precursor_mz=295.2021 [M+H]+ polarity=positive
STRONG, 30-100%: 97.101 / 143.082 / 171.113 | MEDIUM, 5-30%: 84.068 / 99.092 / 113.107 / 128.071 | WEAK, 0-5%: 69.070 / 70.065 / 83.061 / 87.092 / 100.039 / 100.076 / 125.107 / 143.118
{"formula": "C16H26N2O3", "fragments": "171.113 C8H15N2O2+, 143.082 C6H11N2O2+, 128.071 C6H10NO2+, 97.101 C7H13+, 84.068 C4H8N2+", "rdbe": "5", "name": "3-[4-(2-cyclohexylacetyl)piperazin-1-yl]oxolan-2-one", "smiles": "O=C1OCCC1N1CCN(C(=O)CC2CCCCC2)CC1", "instrument": "Bruker timsTOF Pro 2", "collision_energy": "40 eV", "ccs": "172.7"}
